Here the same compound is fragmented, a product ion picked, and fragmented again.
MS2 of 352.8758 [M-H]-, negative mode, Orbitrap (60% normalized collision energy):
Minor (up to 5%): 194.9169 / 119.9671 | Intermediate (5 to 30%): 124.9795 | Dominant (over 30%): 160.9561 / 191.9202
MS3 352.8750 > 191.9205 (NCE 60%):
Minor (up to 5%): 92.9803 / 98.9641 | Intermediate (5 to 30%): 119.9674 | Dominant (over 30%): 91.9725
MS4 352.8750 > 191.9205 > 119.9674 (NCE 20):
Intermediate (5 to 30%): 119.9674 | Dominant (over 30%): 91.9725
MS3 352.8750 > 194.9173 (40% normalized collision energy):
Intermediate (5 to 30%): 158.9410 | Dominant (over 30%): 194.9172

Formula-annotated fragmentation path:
C12H5Cl4O2S- -(C6H3Cl2O)-> C6H2Cl2OS-
Formula	C12H6Cl4O2S
Smiles	Oc1c(Cl)cc(Cl)cc1Sc1cc(Cl)cc(Cl)c1O
Name	bithionol
